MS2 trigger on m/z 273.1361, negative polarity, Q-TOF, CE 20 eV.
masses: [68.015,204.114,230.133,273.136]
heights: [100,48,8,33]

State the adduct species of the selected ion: [M-H]-. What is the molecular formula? C14H18N4O2. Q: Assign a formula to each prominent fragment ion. 204.114 C11H14N3O-, 68.015 C3H2NO-. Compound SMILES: O=C(Nc1cc(CC2CCCCC2)n[nH]1)c1ccon1.
